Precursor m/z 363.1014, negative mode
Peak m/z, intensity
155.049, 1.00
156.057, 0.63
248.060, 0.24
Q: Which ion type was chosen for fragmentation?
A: [M-H]-
Q: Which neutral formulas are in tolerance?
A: C20H17ClN4O (-1.1 ppm), C14H18F2N2O7 (+1.3 ppm), C8H20ClF2N8O2P (-4.6 ppm); 126 CHNOPSFCl formulas within 10 ppm
Q: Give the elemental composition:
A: C20H17ClN4O
Q: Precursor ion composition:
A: C20H16ClN4O-
Q: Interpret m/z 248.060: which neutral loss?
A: C8H5N
Q: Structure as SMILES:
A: Clc1ccccc1N1CCC(c2nc(-c3cccc4[nH]ccc34)no2)C1
Q: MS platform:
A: Bruker timsTOF Pro 2
Q: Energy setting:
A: 40 eV
Q: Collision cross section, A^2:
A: 193.6
